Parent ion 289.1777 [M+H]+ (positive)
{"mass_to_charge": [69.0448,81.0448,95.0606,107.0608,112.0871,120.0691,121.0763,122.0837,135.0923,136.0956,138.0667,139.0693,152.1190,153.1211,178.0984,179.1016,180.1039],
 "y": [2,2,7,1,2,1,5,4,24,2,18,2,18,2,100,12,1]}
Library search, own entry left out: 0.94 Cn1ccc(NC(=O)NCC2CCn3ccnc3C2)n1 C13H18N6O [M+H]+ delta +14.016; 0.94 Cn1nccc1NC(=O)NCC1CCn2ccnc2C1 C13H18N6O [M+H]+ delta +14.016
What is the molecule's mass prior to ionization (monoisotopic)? 288.1699
Possible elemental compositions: C14H20N6O (+2.0 ppm), C13H24F4O2 (-2.8 ppm), C13H24N2O5 (+6.6 ppm); 15 CHNOPSFCl formulas within 10 ppm
Empirical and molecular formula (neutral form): C14H20N6O
What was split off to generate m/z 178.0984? C5H9N3
Write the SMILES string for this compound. O=C(NCCn1cccn1)NCC1CCn2ccnc2C1
Instrument: Bruker timsTOF Pro 2
Which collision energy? 40 eV
Collision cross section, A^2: 157.6
